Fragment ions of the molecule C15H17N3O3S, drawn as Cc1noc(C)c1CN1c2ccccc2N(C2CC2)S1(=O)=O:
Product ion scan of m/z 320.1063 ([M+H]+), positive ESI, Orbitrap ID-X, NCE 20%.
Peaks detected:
productMz=110.0598, I=77; productMz=119.0602, I=70; productMz=133.0758, I=41; productMz=159.0915, I=84; productMz=171.0917, I=78; productMz=172.0757, I=30; productMz=196.0995, I=39; productMz=197.1073, I=41; productMz=199.0867, I=28; productMz=211.0866, I=77; productMz=214.1340, I=32; productMz=223.0536, I=36; productMz=228.1133, I=76; productMz=239.1179, I=90; productMz=256.1445, I=49; productMz=320.1061, I=100.
